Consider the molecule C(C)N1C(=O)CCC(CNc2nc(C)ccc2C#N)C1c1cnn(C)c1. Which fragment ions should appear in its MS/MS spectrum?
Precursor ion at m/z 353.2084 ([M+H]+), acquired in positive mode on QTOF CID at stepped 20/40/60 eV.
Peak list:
masses = [121.0769,133.0768,146.0723,149.1082,163.0877,175.0877,208.1453,220.1452]
heights = [35,45,12,6,16,9,100,57]
ion = ["C7H9N2+","C8H9N2+","C8H8N3+","C9H13N2+","C9H11N2O+","C10H11N2O+","C11H18N3O+","C12H18N3O+"]
CCS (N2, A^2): 186.4
